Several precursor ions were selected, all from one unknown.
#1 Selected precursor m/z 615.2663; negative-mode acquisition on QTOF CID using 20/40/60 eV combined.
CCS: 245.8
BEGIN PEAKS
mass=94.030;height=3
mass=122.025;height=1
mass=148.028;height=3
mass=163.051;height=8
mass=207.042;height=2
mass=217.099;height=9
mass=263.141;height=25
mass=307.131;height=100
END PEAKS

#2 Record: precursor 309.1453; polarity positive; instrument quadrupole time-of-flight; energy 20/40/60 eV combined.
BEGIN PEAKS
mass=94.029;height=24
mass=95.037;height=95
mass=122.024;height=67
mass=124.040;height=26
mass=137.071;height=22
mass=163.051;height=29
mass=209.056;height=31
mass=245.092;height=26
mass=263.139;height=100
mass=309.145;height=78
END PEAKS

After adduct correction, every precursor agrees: 308.1368 from 615.2663 as [2M-H]-; 308.1380 from 309.1453 as [M+H]+.
- Which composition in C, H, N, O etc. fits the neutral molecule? C15H20N2O5
- Assign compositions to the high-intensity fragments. from the [2M-H]- precursor, 307.131 C15H19N2O5-; 263.141 C14H19N2O3-; 217.099 C12H13N2O2-; 163.051 C8H7N2O2-; 94.030 C5H4NO-
- Putative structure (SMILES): CC1(C)C(OCC)CC1(NC(=O)c1cc[nH]c(=O)c1)C(=O)O
